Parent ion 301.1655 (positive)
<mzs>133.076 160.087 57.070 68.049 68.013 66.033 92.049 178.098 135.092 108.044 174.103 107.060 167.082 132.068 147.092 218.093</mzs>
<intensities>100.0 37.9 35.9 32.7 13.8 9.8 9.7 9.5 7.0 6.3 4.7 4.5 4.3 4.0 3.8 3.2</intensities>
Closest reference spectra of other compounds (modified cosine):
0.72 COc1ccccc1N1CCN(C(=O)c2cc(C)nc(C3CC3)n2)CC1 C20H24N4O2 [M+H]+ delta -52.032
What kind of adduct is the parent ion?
[M+H]+
Empirical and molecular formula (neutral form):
C16H20N4O2
Molecular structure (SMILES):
Cc1cc(C(=O)Nc2cc(C(C)(C)C)no2)nc(C2CC2)n1
Instrument:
Orbitrap ID-X
Which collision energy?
NCE 60
